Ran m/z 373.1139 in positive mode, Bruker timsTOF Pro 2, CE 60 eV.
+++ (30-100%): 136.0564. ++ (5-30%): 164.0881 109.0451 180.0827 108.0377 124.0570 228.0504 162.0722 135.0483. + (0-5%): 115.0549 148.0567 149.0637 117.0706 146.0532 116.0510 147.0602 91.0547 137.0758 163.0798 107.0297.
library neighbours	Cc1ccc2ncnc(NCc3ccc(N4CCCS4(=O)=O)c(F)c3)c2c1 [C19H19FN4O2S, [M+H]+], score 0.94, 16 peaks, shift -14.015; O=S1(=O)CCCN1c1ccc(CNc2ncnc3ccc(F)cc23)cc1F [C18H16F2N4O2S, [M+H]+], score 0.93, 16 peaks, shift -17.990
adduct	[M+H]+
neutral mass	372.1056
formula	C18H17FN4O2S
diagnostic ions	109.0451 = fluorobenzyl; 91.0547 = benzyl/tropylium
smiles	N1(c2ccc(CNc3ncnc4ccccc34)cc2F)CCCS1(=O)=O
name	2-(2-fluoro-4-{[(quinazolin-4-yl)amino]methyl}phenyl)-1lambda6,2-thiazolidine-1,1-dione
